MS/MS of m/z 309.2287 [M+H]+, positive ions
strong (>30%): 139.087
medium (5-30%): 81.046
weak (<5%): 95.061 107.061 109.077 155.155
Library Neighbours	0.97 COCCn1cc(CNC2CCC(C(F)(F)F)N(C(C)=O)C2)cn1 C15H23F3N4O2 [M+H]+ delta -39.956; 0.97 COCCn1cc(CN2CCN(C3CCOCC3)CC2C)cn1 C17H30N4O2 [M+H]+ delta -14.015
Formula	C16H28N4O2
Smiles	COCCn1cc(CN2CCCNC(=O)C2CC(C)C)cn1
Instrument	Bruker timsTOF Pro 2
Collision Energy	40 eV
Ccs	176.0
